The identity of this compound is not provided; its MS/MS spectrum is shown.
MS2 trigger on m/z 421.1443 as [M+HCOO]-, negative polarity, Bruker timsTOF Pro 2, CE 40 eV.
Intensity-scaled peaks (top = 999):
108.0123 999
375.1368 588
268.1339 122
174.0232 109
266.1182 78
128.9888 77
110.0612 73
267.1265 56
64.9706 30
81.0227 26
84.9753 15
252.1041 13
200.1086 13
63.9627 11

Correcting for [M+HCOO]-, the parent compound comes out at 421.1443 - 44.9982 = 376.1461 Da.
formula_candidates=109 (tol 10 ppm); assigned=C19H24N2O4S; error=+1.1 ppm; rdbe=9
Explained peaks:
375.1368 C19H23N2O4S-, loss of formic acid from the adduct (CH2O2)
268.1339 C17H18NO2-, loss of C3H7NO4S
266.1182 C17H16NO2-, loss of C3H9NO4S
174.0232 C6H8NO3S-, loss of C14H17NO3
128.9888 C4H3NO2S-, loss of C16H22NO4
110.0612 C6H8NO-, loss of C14H17NO5S
108.0123 C2H6NO2S-, loss of C18H19NO4
Likely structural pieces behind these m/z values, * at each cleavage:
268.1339 *c1cc(C(=O)NC(C)c2ccc3c(c2)CCCC3)co1
266.1182 *c1cc(C(=O)NC(C)c2ccc3c(c2)CCCC3)co1
174.0232 *c1coc(S(=O)(=O)N(C)C)c1
108.0123 *S(=O)(=O)N(C)C
Matched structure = 5-(dimethylsulfamoyl)-N-[1-(5,6,7,8-tetrahydronaphthalen-2-yl)ethyl]furan-3-carboxamide, C19H24N2O4S, CC(NC(=O)c1coc(S(=O)(=O)N(C)C)c1)c1ccc2c(c1)CCCC2
